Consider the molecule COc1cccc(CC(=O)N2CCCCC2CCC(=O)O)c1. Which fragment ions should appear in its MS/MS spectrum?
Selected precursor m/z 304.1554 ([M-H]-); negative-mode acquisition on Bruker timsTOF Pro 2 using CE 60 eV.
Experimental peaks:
{"ions": [[106.0412,16.2],[110.0966,35.4],[136.0751,12.0],[138.0941,18.5],[156.1014,100.0]]}
